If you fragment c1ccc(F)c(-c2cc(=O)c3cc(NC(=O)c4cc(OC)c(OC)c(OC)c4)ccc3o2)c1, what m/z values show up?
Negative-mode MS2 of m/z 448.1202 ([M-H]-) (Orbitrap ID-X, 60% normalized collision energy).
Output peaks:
49.008 (19) / 65.039 (9)
81.034 (28) / 93.034 (8)
109.029 (29) / 120.009 (48)
122.000 (15) / 135.032 (60)
137.024 (100) / 155.034 (14)
163.998 (8) / 280.041 (14)
330.056 (10) / 346.052 (40)
359.060 (7) / 374.047 (39)
400.062 (10) C23H11FNO5- / 402.042 (7)
403.049 (23) / 418.073 (34) C23H13FNO6-
